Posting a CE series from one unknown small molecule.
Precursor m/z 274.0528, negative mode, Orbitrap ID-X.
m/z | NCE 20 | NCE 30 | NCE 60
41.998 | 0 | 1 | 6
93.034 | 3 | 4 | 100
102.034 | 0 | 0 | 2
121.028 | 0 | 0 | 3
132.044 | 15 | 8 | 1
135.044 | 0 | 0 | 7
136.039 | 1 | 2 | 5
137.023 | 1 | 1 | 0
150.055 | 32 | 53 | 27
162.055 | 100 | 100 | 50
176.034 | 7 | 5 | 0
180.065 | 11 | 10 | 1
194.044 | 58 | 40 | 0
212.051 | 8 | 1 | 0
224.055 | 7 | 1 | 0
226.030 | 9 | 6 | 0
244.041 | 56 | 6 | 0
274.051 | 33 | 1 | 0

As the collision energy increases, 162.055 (C9H8NO2-) gives way to 93.034 (C6H5O-) as the dominant ion.
{"adduct": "[M-H]-", "fragments": "244.041 C10H8F2NO4-; 194.044 C9H8NO4-; 180.065 C9H10NO3-; 162.055 C9H8NO2-; 150.055 C8H8NO2-; 132.044 C8H6NO-; 93.034 C6H5O-", "formula": "C11H11F2NO5", "smiles": "O=C(NC(CO)C(=O)O)c1ccccc1OC(F)F"}
